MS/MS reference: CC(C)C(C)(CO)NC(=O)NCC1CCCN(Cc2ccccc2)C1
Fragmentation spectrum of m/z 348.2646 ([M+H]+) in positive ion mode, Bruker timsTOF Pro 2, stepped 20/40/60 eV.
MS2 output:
91.0546/0.69
134.0972/0.04
188.1442/0.19
205.1709/0.17
231.1502/1.00
348.2647/0.64
